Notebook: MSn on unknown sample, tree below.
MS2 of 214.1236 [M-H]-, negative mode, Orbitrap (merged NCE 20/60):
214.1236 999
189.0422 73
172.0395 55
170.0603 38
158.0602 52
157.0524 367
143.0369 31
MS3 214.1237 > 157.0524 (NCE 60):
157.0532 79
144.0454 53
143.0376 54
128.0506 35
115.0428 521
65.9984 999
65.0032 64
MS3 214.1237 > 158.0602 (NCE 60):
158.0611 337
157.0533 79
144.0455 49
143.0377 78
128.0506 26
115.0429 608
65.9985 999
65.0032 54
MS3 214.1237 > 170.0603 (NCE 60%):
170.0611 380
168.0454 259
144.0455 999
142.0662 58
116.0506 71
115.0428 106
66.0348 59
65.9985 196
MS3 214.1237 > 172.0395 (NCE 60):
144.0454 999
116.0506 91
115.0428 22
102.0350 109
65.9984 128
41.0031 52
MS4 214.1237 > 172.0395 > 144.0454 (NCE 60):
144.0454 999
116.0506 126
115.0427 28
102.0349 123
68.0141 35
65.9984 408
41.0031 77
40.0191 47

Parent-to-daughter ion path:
C14H16NO- -(C4H9)-> C10H7NO-
C14H16NO- -(C4H8)-> C10H8NO-
C14H16NO- -(C3H8)-> C11H8NO-
{"formula": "C14H17NO", "smiles": "CCCCCc1cc(=O)c2ccccc2[nH]1", "name": "2-Pentyl-1H-quinolin-4-one"}
